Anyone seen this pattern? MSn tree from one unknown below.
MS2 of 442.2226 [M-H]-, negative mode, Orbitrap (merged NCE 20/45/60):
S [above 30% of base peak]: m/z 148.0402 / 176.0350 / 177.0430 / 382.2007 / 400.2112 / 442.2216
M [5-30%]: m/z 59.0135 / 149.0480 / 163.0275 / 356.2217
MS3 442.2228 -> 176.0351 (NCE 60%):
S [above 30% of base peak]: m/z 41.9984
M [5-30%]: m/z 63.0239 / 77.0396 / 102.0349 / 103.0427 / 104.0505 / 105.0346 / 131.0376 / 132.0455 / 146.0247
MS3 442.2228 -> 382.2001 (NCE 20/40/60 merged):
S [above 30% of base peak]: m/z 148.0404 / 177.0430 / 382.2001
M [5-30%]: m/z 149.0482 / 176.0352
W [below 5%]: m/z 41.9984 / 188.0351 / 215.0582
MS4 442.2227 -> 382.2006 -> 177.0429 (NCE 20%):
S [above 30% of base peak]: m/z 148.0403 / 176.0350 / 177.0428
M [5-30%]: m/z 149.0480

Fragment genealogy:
C25H32NO6- -(C16H26O3)-> C9H6NO3-
C25H32NO6- -(C2H4O2)-> C23H28NO4- -(C14H21O)-> C9H7NO3-
1. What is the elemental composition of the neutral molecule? C25H33NO6
2. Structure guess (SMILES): c12c(cc(O)c3c1OC1(C3)C(C)CCC3C(C)(C)C(O)C(OC(C)=O)CC31C)C(=O)NC2
3. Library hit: Stachyin A
